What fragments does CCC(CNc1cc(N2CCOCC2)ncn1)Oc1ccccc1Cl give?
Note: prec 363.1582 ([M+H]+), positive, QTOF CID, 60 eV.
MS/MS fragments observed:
```text
• 149.0837 = 100
• 193.1094 = 96
• 135.0677 = 78
• 123.0705 = 75
• 181.1090 = 67 "C8H13N4O+"
• 137.0743 = 55
• 205.1090 = 51 "C10H13N4O+"
• 122.0725 = 51
```
